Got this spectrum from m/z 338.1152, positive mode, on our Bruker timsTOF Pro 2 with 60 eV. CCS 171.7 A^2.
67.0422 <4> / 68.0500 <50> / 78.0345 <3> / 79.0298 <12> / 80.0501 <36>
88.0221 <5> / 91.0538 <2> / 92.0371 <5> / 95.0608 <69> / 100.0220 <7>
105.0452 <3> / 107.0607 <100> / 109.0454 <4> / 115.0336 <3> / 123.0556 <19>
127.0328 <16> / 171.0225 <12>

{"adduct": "[M+H]+", "formula": "C13H18F3N3O2S", "fragments": "171.0225 C6H7N2O2S+, 127.0328 C5H7N2S+, 107.0607 C6H7N2+, 95.0608 C5H7N2+, 92.0371 C5H4N2+", "groups": "sulfonamide; imidazole; trifluoromethyl", "smiles": "O=S(=O)(NC1(C(F)(F)F)CCCCC1)c1cnc2n1CCC2", "name": "N-[1-(trifluoromethyl)cyclohexyl]-5H,6H,7H-pyrrolo[1,2-a]imidazole-3-sulfonamide"}
